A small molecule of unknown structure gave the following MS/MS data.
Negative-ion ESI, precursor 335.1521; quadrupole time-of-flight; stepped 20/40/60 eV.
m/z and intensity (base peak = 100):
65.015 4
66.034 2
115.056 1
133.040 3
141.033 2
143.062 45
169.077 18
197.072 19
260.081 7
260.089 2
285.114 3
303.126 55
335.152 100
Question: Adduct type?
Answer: [M-H]-
Question: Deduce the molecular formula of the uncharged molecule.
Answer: C19H20N4O2
Question: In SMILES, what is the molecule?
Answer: COCCN(Cc1ccccn1)C(=O)c1cc(-c2ccccc2)[nH]n1
